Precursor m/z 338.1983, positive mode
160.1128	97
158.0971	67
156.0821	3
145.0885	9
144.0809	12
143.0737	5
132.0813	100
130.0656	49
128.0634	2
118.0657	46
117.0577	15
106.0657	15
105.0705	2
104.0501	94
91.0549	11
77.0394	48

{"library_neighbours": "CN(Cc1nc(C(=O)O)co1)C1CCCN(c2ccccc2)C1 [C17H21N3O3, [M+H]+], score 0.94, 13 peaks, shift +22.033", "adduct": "[M+H]+", "candidate_formulas": "C19H23N5O (+2.3 ppm), C15H31NO5S (-3.8 ppm), C11H27N7O3S (+4.2 ppm); 22 CHNOPSFCl formulas within 10 ppm", "formula": "C19H23N5O", "fragments": "160.1128 C11H14N+; 158.0971 C11H12N+; 132.0813 C9H10N+; 130.0656 C9H8N+; 104.0501 C7H6N+", "smiles": "CN(Cc1cc(=O)n2nccc2[nH]1)C1CCCN(c2ccccc2)C1", "instrument": "Bruker timsTOF Pro 2", "collision_energy": "60 eV", "ccs": "178.1"}
